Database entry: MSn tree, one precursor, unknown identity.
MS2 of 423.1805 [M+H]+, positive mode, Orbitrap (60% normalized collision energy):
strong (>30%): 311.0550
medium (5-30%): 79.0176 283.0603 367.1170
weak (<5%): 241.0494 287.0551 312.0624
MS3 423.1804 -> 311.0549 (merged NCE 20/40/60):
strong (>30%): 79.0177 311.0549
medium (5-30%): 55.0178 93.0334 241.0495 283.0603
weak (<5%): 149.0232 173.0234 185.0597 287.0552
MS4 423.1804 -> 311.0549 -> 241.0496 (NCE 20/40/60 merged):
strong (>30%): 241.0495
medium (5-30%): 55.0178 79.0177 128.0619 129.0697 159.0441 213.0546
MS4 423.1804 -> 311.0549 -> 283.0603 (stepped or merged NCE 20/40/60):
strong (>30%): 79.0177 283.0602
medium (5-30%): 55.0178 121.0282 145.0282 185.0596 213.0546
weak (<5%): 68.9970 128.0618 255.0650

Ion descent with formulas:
C25H27O6+ -(C8H16)-> C17H11O6+ -(C3H2O2)-> C14H9O4+
C25H27O6+ -(C8H16)-> C17H11O6+ -(CO)-> C16H11O5+
FORMULA	C25H26O6
SMILES	CC(C)=CCc1c(O)cc(O)c2c(=O)cc(-c3cc(O)c(O)c(CC=C(C)C)c3)oc12
NAME	Epimedokoreanin B
